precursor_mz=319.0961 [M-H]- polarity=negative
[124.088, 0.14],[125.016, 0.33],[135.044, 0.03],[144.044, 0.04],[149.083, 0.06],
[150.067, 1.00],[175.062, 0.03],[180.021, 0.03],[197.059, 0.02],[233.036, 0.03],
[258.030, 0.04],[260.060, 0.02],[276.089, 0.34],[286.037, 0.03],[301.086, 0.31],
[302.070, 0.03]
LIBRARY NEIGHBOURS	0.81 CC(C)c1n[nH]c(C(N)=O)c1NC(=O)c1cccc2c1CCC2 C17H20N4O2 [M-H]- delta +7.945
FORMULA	C15H17ClN4O2
SMILES	CC(C)c1n[nH]c(C(N)=O)c1NC(=O)c1ccc(Cl)cc1C
INSTRUMENT	Bruker timsTOF Pro 2
COLLISION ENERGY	40 eV
CCS	186.3
